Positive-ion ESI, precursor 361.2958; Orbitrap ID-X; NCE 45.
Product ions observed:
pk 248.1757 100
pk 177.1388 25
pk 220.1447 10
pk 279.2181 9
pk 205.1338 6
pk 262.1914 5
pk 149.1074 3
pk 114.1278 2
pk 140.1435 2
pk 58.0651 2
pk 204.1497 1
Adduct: [M+H]+
Formula: C21H36N4O
Precursor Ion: C21H37N4O+
Smiles: CCN(CC)c1cc(CCC(=O)NCCN(C)C2CCCCC2)ccn1
